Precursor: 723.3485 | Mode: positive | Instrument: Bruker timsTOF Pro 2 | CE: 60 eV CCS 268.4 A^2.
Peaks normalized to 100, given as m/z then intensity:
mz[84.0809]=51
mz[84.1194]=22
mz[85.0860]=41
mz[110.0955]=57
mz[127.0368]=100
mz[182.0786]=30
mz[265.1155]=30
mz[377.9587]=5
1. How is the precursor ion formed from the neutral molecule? [2M+H]+
2. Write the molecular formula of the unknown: C18H21F2N5O
3. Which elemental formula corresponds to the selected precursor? C36H43F4N10O2+
4. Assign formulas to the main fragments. 84.0809 C5H10N+
5. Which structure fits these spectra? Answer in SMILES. O=C(c1cn(C2CCNCC2)nn1)N(Cc1ccc(F)cc1F)C1CC1
